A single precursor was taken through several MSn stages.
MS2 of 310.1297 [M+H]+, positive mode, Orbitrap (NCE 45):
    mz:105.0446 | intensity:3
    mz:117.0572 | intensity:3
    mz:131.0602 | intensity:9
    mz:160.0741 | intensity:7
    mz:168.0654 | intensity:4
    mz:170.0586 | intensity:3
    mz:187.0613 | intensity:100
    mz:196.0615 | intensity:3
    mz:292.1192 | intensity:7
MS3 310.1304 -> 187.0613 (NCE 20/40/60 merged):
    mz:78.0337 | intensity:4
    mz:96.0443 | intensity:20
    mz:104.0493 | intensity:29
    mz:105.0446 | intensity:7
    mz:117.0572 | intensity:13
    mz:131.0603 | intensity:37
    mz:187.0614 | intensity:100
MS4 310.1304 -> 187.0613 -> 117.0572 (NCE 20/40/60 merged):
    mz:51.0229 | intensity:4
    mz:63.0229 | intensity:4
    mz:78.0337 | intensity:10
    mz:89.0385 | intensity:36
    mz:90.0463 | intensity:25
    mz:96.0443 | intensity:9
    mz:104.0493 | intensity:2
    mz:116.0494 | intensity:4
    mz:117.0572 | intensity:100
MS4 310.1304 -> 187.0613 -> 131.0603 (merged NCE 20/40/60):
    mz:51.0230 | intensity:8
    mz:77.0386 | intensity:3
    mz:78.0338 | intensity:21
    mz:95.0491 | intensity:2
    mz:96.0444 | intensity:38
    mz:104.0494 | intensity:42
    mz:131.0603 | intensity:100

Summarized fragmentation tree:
C16H16N5O2+ -(C7H9NO)-> C9H7N4O+ -(CN2O)-> C8H7N2+
Question: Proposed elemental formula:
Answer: C16H15N5O2
Question: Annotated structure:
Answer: O=C(Nc1cn[nH]c1-c1ccccn1)c1noc2c1CCCC2
